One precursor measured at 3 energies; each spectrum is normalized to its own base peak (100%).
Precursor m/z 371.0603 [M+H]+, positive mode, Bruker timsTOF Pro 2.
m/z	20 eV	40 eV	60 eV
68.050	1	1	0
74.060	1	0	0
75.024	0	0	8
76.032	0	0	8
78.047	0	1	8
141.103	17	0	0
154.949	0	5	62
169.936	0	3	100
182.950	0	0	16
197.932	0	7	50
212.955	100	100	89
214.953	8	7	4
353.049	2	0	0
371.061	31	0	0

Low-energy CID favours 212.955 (C8H6BrO2+), whereas high-energy CID favours 169.936 (C6H3BrO+).
Question: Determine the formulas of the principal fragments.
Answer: 212.955 C8H6BrO2+; 197.932 C7H3BrO2+; 169.936 C6H3BrO+; 154.949 C6H4Br+; 141.103 C7H13N2O+
Question: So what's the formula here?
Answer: C15H19BrN2O4
Question: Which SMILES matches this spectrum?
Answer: CNC(=O)CC1CN(C(=O)c2c(Br)cccc2OC)CC1O
